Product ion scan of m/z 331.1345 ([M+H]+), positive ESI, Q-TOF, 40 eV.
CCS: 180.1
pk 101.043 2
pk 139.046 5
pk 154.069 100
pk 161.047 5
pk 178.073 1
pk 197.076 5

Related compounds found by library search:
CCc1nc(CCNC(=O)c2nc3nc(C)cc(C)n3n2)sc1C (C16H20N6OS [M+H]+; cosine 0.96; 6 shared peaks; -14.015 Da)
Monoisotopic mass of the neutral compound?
330.1263
Candidate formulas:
C12H25ClFN2O3P (-0.9 ppm), C14H23ClN4OS (-2.7 ppm), C15H18N6OS (+2.9 ppm), C12H28ClN2O2PS (-7.7 ppm); 62 CHNOPSFCl formulas within 10 ppm
Empirical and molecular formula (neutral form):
C15H18N6OS
Peak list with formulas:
197.076 C9H13N2OS+; 161.047 C7H5N4O+; 154.069 C8H12NS+; 139.046 C7H9NS+
In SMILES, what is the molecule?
CCc1nc(CCNC(=O)c2nc3nccc(C)n3n2)sc1C
